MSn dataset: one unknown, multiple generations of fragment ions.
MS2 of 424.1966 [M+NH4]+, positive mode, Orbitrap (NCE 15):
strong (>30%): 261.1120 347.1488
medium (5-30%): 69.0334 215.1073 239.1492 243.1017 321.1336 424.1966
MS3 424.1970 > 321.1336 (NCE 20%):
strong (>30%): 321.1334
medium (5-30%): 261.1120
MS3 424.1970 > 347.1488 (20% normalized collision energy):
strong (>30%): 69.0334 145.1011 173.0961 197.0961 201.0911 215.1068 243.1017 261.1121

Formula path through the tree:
C21H30NO8+ -(C4H9NO2)-> C17H21O6+
C21H30NO8+ -(C2H7NO2)-> C19H23O6+
FORMULA: C21H26O8
CLASS: Terpene lactones
SMILES: C=C(C)C(=O)OC1C2C(=C)C(=O)OC2CC(C)C=CC(=O)C(C)(O)C1OC(C)=O
